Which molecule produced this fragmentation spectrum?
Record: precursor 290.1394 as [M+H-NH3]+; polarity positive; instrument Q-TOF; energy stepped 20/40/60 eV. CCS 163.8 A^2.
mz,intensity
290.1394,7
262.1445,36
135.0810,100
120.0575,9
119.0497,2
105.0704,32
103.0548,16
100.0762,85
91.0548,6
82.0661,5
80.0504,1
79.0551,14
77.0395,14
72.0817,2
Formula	C16H22N2O4
Smiles	COc1cccc(C(C)C(=O)N2CCOC(C)C2C(N)=O)c1
